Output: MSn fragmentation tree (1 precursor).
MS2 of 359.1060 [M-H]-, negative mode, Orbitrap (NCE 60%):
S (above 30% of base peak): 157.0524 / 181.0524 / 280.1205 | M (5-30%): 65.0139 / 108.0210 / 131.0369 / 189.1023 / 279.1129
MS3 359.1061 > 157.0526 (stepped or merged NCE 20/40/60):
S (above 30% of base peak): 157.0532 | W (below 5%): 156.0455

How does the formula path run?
C18H19N2O4S- -(C8H12NO3S)-> C10H7NO-
Question: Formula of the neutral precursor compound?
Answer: C18H20N2O4S
Question: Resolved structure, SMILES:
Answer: COc1ccc(S(=O)(=O)Nc2cccc(N3CCCCC3=O)c2)cc1
